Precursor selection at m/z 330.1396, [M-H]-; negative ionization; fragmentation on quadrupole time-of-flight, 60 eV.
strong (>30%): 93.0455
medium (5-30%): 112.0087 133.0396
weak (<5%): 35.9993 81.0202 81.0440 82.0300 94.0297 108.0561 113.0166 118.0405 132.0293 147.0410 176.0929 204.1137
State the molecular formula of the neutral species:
C16H21N5OS
Deduced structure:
Cc1csc(N2CCN(CC(=O)Nc3cccnc3)CC2C)n1
